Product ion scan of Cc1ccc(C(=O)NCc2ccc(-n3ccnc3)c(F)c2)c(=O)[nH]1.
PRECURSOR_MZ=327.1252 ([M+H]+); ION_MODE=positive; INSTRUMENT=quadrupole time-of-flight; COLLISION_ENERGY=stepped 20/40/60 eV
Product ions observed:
strong (>30%): 176.0748 [C10H9FN2+] 192.0935 [C10H11FN3+] 327.1257 [C17H16FN4O2+]
medium (5-30%): 148.0559 163.0669 [C9H8FN2+] 175.0668 [C10H8FN2+]
weak (<5%): 136.0398 [C7H6NO2+] 156.0678 [C10H8N2+]
CCS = 186.4
